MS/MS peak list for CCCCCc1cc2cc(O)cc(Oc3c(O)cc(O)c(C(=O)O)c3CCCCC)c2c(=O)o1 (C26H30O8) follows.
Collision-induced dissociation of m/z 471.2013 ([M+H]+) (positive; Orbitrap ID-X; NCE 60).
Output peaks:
Medium [5 to 30%]	79.0543,91.0543,93.0700,107.0493,135.0443,135.0806,192.0421
Tall [over 30%]	121.0286,123.0442,150.0314,163.0392,249.1125
